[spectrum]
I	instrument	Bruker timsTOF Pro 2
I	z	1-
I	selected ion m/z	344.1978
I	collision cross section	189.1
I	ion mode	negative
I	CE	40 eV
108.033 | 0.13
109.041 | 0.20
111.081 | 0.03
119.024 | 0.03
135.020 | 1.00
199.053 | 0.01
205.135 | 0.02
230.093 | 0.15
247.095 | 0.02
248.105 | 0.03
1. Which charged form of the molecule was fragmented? [M-H]-
2. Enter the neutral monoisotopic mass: 345.2052
3. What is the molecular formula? C19H27N3O3
4. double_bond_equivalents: 8
5. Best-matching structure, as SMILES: C(Oc1cccnc1NC(=O)C1CCN(C)C(=O)C1)C1CCCCC1
6. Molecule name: N-[3-(cyclohexylmethoxy)pyridin-2-yl]-1-methyl-2-oxopiperidine-4-carboxamide
